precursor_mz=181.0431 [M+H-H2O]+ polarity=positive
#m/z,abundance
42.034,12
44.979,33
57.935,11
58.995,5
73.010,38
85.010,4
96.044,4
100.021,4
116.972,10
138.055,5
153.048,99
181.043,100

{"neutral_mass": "198.0463", "candidate_formulas": "C8H10N2O2S (+0.5 ppm), C6H4F2N6 (-0.8 ppm), C8H7F5 (-2.0 ppm), C16H6 (-2.8 ppm); 6 CHNOPSFCl formulas within 5 ppm", "formula": "C8H10N2O2S", "precursor_ion": "C8H9N2OS+", "smiles": "Cc1nsc(NC2CC2)c1C(=O)O", "instrument": "Orbitrap ID-X", "collision_energy": "stepped or merged NCE 20/30/60"}
